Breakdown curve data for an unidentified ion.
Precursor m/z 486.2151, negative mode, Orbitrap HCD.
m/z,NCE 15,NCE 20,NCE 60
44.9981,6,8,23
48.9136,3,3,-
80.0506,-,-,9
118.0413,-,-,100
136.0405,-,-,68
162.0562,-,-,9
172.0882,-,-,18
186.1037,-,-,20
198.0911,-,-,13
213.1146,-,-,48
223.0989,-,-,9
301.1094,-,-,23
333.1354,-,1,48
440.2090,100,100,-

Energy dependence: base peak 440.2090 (C26H26N5O2-) at low CE -> 118.0413 (C6H4N3-) at high CE.
Precursor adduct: [M+HCOO]-
Identify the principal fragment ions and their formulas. 440.2090 C26H26N5O2-; 333.1354 C19H17N4O2-; 301.1094 C18H13N4O-; 213.1146 C12H13N4-; 198.0911 C11H10N4-; 186.1037 C11H12N3-; 172.0882 C10H10N3-; 136.0405 C7H6NO2-
Elemental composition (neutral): C26H27N5O2
Structural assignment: COc1ccccc1C(=O)N1CCCC2(C1)Nc1cccnc1N=C2NCc1ccccc1
